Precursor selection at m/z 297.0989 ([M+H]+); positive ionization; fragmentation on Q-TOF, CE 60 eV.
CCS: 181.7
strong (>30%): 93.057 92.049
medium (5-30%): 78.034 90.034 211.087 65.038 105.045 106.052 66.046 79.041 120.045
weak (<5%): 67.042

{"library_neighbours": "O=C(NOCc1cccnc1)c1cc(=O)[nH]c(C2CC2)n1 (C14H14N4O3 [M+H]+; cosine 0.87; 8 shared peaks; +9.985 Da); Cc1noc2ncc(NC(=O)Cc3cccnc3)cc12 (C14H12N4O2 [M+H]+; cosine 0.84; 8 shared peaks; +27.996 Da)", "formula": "C15H12N4O3", "groups": "amide; benzene ring; pyridine", "smiles": "c1cc(-c2noc(=O)[nH]2)ccc1NC(=O)c1ccc(C)nc1"}
